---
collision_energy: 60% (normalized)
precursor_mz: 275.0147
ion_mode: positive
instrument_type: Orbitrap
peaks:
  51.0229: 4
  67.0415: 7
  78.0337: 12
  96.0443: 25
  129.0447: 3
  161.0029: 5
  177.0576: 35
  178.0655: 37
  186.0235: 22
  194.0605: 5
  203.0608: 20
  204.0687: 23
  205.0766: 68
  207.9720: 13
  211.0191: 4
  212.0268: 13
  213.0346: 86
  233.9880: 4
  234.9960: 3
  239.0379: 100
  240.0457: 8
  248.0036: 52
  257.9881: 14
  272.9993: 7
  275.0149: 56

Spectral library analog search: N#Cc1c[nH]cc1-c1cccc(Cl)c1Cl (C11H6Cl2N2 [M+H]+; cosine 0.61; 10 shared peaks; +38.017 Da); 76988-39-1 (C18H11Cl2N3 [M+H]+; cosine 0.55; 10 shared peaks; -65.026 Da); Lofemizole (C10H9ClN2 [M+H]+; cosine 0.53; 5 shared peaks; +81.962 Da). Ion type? [M+H]+. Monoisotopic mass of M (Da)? 274.0065. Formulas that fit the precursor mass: C14H4F2O4 (-1.2 ppm), C14H8Cl2N2 (+3.5 ppm), C15H5F3S (+3.7 ppm); 26 CHNOPSFCl formulas within 5 ppm. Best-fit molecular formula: C14H8Cl2N2. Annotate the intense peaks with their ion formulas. 248.0036 C13H8Cl2N+; 239.0379 C14H8ClN2+; 213.0346 C13H8ClN+; 205.0766 C14H9N2+; 204.0687 C14H8N2+; 203.0608 C14H7N2+; 178.0655 C13H8N+; 177.0576 C13H7N+. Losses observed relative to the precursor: CHN (hydrogen cyanide) to 248.0036, ClH (hydrogen chloride) to 239.0379. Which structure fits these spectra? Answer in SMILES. N#CC(=Cc1cc(Cl)cc(Cl)c1)c1cccnc1.
